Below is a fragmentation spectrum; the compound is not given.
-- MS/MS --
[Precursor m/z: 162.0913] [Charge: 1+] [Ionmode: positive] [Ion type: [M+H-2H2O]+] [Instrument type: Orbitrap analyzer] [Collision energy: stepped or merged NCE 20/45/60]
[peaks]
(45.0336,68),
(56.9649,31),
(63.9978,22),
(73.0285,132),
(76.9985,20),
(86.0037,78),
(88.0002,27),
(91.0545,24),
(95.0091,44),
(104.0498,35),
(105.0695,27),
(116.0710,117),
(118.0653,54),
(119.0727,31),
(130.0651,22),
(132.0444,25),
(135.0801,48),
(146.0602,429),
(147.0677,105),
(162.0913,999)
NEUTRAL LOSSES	CHN (hydrogen cyanide) to 135.0801
FORMULA	C10H15NO3
GROUPS	carboxylic acid; lactam
SMILES	O=C(O)C1CC(=O)N(C2CCCC2)C1
